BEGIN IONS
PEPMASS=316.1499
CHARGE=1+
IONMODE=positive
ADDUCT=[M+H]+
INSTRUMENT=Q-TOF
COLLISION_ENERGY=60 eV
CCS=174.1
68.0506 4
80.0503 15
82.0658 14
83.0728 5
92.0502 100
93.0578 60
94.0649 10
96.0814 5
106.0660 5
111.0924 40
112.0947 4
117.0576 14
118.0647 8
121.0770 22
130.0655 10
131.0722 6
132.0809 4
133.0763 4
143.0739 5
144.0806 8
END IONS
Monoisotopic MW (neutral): 315.1417
Any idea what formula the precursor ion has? C14H23FN3O2S+
Assigned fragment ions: 130.0655 C9H8N+; 117.0576 C8H7N+; 111.0924 C6H11N2+; 93.0578 C6H7N+; 82.0658 C5H8N+
The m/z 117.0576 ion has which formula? C8H7N+
If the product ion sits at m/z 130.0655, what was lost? C5H15FN2O2S
Best-fit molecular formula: C14H22FN3O2S
RDB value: 5
Structural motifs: tertiary amine, sulfonamide, pyridine, piperidine
Identify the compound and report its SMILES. O=S(=O)(CCCF)NC1CCN(Cc2ccccn2)CC1
